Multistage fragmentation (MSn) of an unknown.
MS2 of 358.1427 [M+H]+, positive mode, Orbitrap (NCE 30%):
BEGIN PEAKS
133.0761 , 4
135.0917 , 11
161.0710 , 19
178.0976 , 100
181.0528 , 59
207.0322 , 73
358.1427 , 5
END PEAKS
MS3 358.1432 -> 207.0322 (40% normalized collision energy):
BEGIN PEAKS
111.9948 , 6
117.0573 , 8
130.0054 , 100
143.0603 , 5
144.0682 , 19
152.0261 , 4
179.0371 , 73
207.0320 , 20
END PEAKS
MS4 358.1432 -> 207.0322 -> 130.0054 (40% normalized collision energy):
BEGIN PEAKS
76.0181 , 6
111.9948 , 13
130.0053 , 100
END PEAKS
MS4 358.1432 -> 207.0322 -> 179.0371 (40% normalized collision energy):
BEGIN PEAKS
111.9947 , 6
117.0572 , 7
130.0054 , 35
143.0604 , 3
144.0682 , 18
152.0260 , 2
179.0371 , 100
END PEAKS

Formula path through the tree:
C18H21ClN5O+ -(C8H13N3)-> C10H8ClN2O+ -(CO)-> C9H8ClN2+
1. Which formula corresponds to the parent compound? C18H20ClN5O
2. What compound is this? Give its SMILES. CCc1nc2ccc(Cl)cn2c1C(=O)N1CCCC(c2ccn[nH]2)C1
